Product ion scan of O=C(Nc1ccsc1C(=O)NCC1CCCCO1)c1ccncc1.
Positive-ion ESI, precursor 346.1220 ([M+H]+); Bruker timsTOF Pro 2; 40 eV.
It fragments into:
{"data": [[231.0230,100,"C11H7N2O2S+"],[203.0280,6,"C10H7N2OS+"],[233.0202,5],[106.0296,4,"C6H4NO+"],[205.0437,2,"C10H9N2OS+"],[116.1071,2,"C6H14NO+"]]}
CCS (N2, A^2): 194.6
